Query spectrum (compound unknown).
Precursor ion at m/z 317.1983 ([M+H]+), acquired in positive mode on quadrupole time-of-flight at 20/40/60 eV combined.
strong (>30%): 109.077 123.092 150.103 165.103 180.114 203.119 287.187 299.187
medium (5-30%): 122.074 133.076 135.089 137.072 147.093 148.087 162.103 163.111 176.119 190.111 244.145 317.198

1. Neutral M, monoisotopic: 316.1899
2. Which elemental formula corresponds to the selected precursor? C17H25N4O2+
3. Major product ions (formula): 180.114 C9H14N3O+, 150.103 C8H12N3+, 109.077 C6H9N2+
4. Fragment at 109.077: C6H9N2+
5. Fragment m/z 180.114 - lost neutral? C8H11NO
6. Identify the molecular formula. C17H24N4O2
7. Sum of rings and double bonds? 8
8. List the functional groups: secondary amine; pyrazole
9. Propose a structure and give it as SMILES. Cc1c(C2OCCC2NCc2noc3c2CCCC3)cnn1C
10. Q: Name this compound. (2R,3S)-2-(1,5-dimethyl-1H-pyrazol-4-yl)-N-[(4,5,6,7-tetrahydro-1,2-benzoxazol-3-yl)methyl]oxolan-3-amine
